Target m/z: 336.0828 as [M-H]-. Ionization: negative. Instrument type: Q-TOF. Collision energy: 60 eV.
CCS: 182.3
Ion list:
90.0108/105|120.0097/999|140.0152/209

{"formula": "C15H16FN3O3S", "fragments": "140.0152 C6H3FNO2-", "smiles": "O=[N+]([O-])c1ccc(C(=O)NCCc2nc(CC)c(C)s2)c(F)c1", "name": "N-[2-(4-ethyl-5-methyl-1,3-thiazol-2-yl)ethyl]-2-fluoro-4-nitrobenzamide"}
